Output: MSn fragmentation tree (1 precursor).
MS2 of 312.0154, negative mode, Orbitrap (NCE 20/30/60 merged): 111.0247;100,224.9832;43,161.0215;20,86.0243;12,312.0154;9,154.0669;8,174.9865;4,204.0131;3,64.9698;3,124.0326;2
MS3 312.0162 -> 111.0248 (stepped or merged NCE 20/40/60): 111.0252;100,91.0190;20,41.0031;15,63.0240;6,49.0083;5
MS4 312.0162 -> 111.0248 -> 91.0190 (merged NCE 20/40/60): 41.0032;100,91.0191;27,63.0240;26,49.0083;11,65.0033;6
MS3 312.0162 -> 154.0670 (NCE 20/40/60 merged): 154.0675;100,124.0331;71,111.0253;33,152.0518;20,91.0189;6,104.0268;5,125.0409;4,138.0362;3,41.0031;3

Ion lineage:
C10H9F3NO5S- -(C4H5F2NO4S)-> C6H4FO- -(FH)-> C6H3O-
Q: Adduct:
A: [M-H]-
Q: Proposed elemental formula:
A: C10H10F3NO5S
Q: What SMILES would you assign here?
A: c1(F)ccc(OC(F)F)c(S(=O)(=O)N(C)CC(=O)O)c1
Q: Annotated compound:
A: 2-[N-methyl-2-(difluoromethoxy)-5-fluorobenzenesulfonamido]acetic acid
